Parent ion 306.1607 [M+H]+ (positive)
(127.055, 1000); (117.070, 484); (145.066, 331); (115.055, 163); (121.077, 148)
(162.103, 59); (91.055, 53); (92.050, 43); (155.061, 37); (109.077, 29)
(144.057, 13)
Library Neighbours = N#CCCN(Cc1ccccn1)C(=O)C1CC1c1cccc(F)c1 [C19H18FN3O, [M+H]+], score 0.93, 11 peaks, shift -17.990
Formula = C19H19N3O
Fragments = 162.103 C9H12N3+; 145.066 C10H9O+; 127.055 C10H7+; 121.077 C7H9N2+; 117.070 C9H9+; 115.055 C9H7+; 92.050 C6H6N+; 91.055 C7H7+
Smiles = N#CCCN(Cc1ccccn1)C(=O)C1CC1c1ccccc1
Instrument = Bruker timsTOF Pro 2
Collision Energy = 40 eV
Ccs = 172.3
